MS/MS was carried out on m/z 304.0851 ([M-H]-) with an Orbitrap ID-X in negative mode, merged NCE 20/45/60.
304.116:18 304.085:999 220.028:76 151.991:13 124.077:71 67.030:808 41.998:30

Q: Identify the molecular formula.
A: C15H16ClN3O2
Q: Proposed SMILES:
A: O=C(Nc1cccc(Cl)c1)c1ccnn1C1CCOCC1
